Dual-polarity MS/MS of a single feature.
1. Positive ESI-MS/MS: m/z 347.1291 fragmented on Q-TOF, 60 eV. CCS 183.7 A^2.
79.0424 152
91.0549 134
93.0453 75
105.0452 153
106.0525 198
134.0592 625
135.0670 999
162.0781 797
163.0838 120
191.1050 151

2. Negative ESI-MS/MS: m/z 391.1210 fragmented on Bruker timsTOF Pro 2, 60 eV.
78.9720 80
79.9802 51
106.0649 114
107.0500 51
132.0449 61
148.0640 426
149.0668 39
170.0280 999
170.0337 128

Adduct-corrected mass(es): 346.1218 from 347.1291 as [M+H]+, 346.1228 from 391.1210 as [M+HCOO]-.
- From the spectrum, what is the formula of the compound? C15H18N6O2S
- Write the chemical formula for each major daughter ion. from the [M+H]+ precursor, 191.1050 C8H11N6+; 162.0781 C7H8N5+; 135.0670 C6H7N4+; 91.0549 C7H7+
- Structure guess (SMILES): Cc1ccc(S(=O)(=O)NCCNc2ccc3nc(C)nn3n2)cc1
